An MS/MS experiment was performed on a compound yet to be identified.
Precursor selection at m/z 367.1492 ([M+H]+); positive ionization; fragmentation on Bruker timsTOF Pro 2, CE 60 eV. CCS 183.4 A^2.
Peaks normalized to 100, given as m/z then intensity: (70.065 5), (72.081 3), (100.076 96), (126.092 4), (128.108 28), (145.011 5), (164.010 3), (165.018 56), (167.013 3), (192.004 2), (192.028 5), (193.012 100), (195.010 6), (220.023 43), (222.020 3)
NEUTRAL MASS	366.1413
PRECURSOR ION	C18H24FN2O3S+
FRAGMENTS	193.012 C10H6FOS+, 165.018 C9H6FS+, 100.076 C5H10NO+
DIAGNOSTIC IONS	100.076 = methylene-morpholinium
FORMULA	C18H23FN2O3S
RDBE	8
GROUPS	amide; methoxy; tertiary amine; benzene ring; morpholine; thiophene; aryl fluoride
SMILES	COCc1c(C(=O)NCCCN2CCOCC2)sc2cccc(F)c12
NAME	4-fluoro-3-(methoxymethyl)-N-[3-(morpholin-4-yl)propyl]-1-benzothiophene-2-carboxamide
